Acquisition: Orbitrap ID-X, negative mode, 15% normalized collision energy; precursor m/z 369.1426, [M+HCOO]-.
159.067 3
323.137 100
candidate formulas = C15H16N8O (-1.0 ppm), C10H16F4N8 (+3.1 ppm), C14H20N4O5 (+3.2 ppm); 19 CHNOPSFCl formulas within 5 ppm
formula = C15H16N8O
fragments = 323.137 C15H15N8O-; 159.067 C8H7N4-
smiles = O=C(Cn1nnc(-c2ccccc2)n1)NC1CCc2ncnn2C1
name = 2-(5-phenyl-2H-1,2,3,4-tetrazol-2-yl)-N-{5H,6H,7H,8H-[1,2,4]triazolo[1,5-a]pyridin-6-yl}acetamide
